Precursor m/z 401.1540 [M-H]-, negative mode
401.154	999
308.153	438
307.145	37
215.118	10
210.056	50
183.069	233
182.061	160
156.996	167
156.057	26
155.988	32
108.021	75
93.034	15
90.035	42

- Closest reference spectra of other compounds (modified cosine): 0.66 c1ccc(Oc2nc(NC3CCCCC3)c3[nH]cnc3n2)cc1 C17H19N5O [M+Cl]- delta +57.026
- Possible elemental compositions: C21H26N2O4S (-0.1 ppm), C11H22ClF3N10O (-1.5 ppm), C21H24ClFN4O (-2.5 ppm), C17H25F2N4O3P (-4.9 ppm); 70 CHNOPSFCl formulas within 5 ppm
- Elemental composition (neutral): C21H26N2O4S
- The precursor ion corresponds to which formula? C21H25N2O4S-
- What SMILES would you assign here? N(C(=O)c1ccccc1NS(=O)(=O)c1ccc(OCC)cc1)C1CCCCC1
- Which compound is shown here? N-cyclohexyl-2-{[(4-ethoxyphenyl)sulfonyl]amino}benzamide
- Instrument: Orbitrap ID-X
- Collision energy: stepped or merged NCE 20/60
